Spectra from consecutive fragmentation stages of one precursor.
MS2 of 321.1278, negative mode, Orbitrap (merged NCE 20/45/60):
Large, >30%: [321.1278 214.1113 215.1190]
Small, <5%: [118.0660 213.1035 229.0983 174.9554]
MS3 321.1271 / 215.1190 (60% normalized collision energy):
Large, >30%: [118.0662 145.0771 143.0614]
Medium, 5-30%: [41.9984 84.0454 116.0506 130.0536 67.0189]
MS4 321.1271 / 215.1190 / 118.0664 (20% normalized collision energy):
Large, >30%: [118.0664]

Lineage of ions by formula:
C16H21N2O3S-, minus C3H6O2S gives C13H15N2O-, minus C5H7NO gives C8H8N-
- How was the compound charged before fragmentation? [M-H]-
- State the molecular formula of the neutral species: C16H22N2O3S
- 2D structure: CC(C)S(=O)(=O)Nc1ccc2c(c1)CN(C(=O)C1CC1)CC2
